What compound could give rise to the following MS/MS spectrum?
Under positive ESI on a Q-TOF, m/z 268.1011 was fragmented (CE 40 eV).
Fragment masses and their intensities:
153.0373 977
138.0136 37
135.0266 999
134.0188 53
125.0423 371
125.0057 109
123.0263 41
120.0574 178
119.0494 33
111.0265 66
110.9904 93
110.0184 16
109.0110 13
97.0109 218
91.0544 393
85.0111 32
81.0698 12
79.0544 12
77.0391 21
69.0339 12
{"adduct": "[M+H]+", "neutral_mass": "267.0929", "precursor_ion": "C13H18NO3S+", "fragments": "153.0373 C8H9OS+, 138.0136 C7H6OS+, 135.0266 C8H7S+, 134.0188 C8H6S+, 125.0423 C7H9S+, 123.0263 C7H7S+, 111.0265 C6H7S+, 110.9904 C5H3OS+", "formula": "C13H17NO3S", "smiles": "CC(C)c1ccsc1C(=O)N1CCC(C(=O)O)C1"}
